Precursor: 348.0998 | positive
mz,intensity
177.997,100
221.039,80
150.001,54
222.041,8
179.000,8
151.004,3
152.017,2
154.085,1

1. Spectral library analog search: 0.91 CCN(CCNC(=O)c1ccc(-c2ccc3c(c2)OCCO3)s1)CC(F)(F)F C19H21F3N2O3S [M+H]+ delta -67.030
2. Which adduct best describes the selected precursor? [M+H]+
3. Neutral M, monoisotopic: 347.0915
4. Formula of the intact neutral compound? C14H16F3N3O2S
5. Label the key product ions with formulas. 221.039 C10H9N2O2S+, 177.997 C8H4NO2S+, 150.001 C7H4NOS+
6. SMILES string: CCN(CCNC(=O)c1cnc(-c2ccco2)s1)CC(F)(F)F
7. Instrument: Bruker timsTOF Pro 2
8. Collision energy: 40 eV
9. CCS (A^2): 174.9
